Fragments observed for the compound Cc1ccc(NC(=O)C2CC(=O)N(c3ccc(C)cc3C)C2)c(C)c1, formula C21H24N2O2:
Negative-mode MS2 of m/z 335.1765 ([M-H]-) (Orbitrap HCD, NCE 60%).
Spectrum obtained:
ABUNDANT [over 30%]	156.082 [C11H10N-] / 174.093 [C11H12NO-]
LESS ABUNDANT [5 to 30%]	120.082 [C8H10N-] / 146.061 [C9H8NO-] / 158.098 [C11H12N-] / 184.077 [C12H10NO-] / 202.088 [C12H12NO2-]
LOW ABUNDANCE [up to 5%]	41.998 [CNO-] / 53.003 [C3HO-] / 55.019 [C3H3O-] / 130.066 [C9H8N-] / 132.082 [C9H10N-] / 170.098 [C12H12N-] / 172.077 [C11H10NO-]
